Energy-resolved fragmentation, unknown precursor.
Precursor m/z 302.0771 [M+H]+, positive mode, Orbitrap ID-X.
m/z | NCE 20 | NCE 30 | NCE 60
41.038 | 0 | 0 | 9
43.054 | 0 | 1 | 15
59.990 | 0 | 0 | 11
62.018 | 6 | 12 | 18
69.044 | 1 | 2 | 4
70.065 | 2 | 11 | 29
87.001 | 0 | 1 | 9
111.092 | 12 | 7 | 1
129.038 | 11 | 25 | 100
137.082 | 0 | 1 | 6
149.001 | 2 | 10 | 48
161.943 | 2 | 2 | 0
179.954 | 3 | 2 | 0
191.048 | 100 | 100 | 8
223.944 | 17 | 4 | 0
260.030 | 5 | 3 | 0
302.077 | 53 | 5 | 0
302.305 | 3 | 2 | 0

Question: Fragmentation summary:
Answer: 111.092 C6H11N2+; 43.054 C3H7+
Question: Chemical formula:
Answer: C12H13F2N3O2S
Question: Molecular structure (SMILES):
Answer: c1c(S(=O)(=O)Nc2ccc(F)c(F)c2)ncn1C(C)C
